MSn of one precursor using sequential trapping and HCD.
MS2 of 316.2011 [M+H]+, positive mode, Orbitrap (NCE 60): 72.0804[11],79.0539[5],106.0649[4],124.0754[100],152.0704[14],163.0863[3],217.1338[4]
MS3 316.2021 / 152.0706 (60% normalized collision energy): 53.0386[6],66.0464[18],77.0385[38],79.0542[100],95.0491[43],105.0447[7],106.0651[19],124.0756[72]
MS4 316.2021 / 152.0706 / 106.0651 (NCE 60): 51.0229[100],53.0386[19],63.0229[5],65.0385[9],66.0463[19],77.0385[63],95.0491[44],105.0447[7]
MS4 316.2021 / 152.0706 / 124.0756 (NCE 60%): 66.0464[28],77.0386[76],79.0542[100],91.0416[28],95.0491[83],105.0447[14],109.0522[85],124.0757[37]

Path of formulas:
C18H26N3O2+, minus C10H16N2 gives C8H10NO2+, minus CH2O2 gives C7H8N+
C18H26N3O2+, minus C10H16N2 gives C8H10NO2+, minus CO gives C7H10NO+
{"formula": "C18H25N3O2", "smiles": "CCc1ccnc(C(=O)N2CCC(C(=O)N3CCCC3)CC2)c1", "name": "4-ethyl-2-[4-(pyrrolidine-1-carbonyl)piperidine-1-carbonyl]pyridine"}
